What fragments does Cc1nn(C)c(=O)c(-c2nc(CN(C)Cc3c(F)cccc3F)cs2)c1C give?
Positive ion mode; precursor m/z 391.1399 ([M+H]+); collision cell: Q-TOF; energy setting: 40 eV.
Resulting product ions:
# MAJOR, over 30%
164.083; 234.070 [C11H12N3OS+]
# MODERATE, 5 to 30%
203.028 [C10H7N2OS+]; 206.076
# MINOR, up to 5%
177.045; 219.047
CCS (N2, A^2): 186.6
